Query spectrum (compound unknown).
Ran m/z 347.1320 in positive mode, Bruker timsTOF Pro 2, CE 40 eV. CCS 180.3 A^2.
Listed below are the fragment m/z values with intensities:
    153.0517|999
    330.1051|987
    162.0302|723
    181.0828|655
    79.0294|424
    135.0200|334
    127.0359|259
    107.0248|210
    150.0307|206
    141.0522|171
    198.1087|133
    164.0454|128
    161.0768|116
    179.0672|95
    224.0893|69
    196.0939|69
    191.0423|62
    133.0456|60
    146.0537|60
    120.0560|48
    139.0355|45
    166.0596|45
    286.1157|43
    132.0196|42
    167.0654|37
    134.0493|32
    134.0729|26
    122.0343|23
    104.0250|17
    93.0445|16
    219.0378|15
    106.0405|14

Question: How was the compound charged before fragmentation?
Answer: [M+H]+
Question: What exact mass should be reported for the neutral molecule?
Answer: 346.1241
Question: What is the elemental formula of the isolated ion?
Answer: C17H17F2N4O2+
Question: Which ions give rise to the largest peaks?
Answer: 330.1051 C17H14F2N3O2+, 181.0828 C11H11F2+, 162.0302 C7H4N3O2+, 153.0517 C9H7F2+, 150.0307 C6H4N3O2+, 135.0200 C6H3N2O2+, 127.0359 C7H5F2+, 79.0294 C4H3N2+
Question: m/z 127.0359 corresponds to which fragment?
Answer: C7H5F2+
Question: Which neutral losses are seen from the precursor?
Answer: H3N (ammonia) to 330.1051
Question: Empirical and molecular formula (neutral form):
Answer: C17H16F2N4O2
Question: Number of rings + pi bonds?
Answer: 11
Question: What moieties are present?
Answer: amide, benzene ring, piperidine, aryl fluoride
Question: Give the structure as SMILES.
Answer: NC(=O)c1nccnc1C(=O)N1CCC(c2ccc(F)c(F)c2)CC1
